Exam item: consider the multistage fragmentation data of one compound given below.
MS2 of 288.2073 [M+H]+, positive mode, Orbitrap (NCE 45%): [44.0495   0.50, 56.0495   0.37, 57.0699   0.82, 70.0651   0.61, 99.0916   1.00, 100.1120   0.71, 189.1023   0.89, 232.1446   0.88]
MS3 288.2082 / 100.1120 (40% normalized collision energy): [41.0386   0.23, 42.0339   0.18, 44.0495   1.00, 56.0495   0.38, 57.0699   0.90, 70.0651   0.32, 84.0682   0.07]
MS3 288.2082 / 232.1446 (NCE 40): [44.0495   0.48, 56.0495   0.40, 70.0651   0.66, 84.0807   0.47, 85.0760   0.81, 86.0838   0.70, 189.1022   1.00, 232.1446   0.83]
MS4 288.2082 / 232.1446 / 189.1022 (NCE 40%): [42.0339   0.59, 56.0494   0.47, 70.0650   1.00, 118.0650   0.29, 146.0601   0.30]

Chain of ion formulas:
C17H26N3O+, minus C11H12N2O gives C6H14N+
C17H26N3O+, minus C4H8 gives C13H18N3O+, minus C2H5N gives C11H13N2O+
formula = C17H25N3O
smiles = CC(C)CN1CCN(CCOc2cccc(C#N)c2)CC1
